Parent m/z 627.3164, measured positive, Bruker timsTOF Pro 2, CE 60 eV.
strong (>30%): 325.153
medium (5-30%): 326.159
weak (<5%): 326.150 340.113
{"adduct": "[2M+Na]+", "formula": "C17H22N2O3", "fragments": "325.153 C17H22N2NaO3+"}
